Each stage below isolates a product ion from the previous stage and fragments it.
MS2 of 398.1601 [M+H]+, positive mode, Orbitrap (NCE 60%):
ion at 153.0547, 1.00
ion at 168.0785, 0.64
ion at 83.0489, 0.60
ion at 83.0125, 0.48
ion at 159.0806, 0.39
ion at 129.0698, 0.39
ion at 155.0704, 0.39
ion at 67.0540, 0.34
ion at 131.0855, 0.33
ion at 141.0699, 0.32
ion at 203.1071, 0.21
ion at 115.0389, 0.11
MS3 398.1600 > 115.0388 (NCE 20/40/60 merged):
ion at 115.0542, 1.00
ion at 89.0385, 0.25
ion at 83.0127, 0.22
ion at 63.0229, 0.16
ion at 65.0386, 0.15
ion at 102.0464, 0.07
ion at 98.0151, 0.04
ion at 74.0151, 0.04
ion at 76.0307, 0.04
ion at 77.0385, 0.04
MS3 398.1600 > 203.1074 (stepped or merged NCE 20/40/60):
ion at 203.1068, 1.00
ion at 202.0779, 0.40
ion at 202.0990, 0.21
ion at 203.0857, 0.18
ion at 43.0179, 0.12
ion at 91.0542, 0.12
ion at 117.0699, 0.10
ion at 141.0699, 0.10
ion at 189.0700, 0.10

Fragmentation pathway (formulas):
C22H24NO6+ -(C9H9NO4)-> C13H15O2+
Formula	C22H23NO6
Class	Benzenoids > Benzene and substituted derivatives > Nitrobenzenes
Name	Aureothin
Smiles	COc1oc(C2CC(=CC(C)=Cc3ccc([N+](=O)[O-])cc3)CO2)c(C)c(=O)c1C
